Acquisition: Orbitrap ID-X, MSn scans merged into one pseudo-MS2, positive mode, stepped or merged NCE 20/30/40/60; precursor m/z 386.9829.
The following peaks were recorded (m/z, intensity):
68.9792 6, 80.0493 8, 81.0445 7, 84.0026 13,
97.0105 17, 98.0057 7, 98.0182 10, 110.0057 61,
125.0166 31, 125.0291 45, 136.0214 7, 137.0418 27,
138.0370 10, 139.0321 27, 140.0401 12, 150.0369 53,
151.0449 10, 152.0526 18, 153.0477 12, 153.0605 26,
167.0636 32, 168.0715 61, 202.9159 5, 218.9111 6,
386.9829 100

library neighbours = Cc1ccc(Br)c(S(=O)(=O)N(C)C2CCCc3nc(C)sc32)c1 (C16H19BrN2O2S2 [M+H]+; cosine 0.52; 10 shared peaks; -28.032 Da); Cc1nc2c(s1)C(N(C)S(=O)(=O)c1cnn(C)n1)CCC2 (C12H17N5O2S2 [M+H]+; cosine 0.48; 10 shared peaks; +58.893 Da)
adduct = [M+H]+
neutral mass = 385.9758
formula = C14H15BrN2O2S2
fragments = 168.0715 C8H12N2S+, 150.0369 C8H8NS+, 110.0057 C5H4NS+
smiles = CC(C)C(=NNS(=O)(=O)c1ccc(Br)cc1)c1cccs1
